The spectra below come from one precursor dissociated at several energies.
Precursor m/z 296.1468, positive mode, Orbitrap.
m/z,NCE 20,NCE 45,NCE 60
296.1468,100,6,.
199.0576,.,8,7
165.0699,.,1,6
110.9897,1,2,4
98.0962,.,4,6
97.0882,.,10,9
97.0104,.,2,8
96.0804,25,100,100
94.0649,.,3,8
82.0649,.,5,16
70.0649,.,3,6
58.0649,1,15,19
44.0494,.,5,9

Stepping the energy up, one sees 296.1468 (C19H22NS+) lose its lead to 96.0804 (C6H10N+).
Q: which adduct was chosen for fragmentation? [M+H]+. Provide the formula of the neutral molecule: C19H21NS. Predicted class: Organoheterocyclic compounds > Cycloheptathiophenes. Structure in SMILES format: CN1CCC(=C2c3ccccc3CCc3sccc32)CC1. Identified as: Pizotifen.
